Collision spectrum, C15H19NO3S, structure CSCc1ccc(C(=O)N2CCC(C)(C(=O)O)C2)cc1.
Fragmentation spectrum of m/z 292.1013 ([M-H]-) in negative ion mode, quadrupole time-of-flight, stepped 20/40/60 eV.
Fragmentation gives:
LOW ABUNDANCE (0-5%): 122.0189 [C7H6S-] / 262.0906 [C14H16NO2S-] | LESS ABUNDANT (5-30%): 137.0428 [C8H9S-] / 146.0609 [C9H8NO-] / 180.0484 [C9H10NOS-] | ABUNDANT (30-100%): 248.1113 [C14H18NOS-] / 292.1010 [C15H18NO3S-]
